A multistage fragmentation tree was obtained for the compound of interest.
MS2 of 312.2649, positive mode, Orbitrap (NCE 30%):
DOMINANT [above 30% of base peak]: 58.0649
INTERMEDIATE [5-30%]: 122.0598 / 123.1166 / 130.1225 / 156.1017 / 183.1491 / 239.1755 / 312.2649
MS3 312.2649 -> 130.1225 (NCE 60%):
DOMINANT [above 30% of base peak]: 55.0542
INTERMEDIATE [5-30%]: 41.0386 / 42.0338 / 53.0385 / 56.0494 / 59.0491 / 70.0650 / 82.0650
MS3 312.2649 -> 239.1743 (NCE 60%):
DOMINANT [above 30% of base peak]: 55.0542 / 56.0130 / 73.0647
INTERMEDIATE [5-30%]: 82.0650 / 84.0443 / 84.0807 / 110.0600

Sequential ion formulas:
C17H34N3O2+ -(C10H18N2O)-> C7H16NO+
C17H34N3O2+ -(C4H11N)-> C13H23N2O2+
ADDUCT: [M+H]+
FORMULA: C17H33N3O2
SMILES: CC1CN(C(=O)NC2CC(C)(C)NC(C)(C)C2)CC(C)(C)O1
